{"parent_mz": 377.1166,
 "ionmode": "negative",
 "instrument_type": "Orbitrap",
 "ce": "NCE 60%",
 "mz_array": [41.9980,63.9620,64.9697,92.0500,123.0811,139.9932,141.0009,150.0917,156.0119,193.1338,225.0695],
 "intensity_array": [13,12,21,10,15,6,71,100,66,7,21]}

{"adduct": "[M-H]-", "neutral_mass": "378.1249", "precursor_ion": "C18H21N2O5S-", "diagnostic_ions": "41.9980 = cyanate", "formula": "C18H22N2O5S", "rdbe": "9", "groups": "carboxylic acid, amide, sulfonamide, benzene ring, piperazine", "smiles": "CC1=C(C(=O)N2CCN(S(=O)(=O)c3ccc(C(=O)O)cc3)CC2)CCC1"}
